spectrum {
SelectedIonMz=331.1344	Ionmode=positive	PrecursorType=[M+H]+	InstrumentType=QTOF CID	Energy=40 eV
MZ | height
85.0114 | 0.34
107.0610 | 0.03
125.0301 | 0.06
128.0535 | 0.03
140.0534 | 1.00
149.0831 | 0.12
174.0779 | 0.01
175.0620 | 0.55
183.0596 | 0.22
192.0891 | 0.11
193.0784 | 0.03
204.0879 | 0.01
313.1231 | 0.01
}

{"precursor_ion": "C15H19N6OS+", "formula": "C15H18N6OS", "smiles": "CCc1nc(CCNC(=O)c2nc3nc(C)cc(C)n3n2)cs1"}
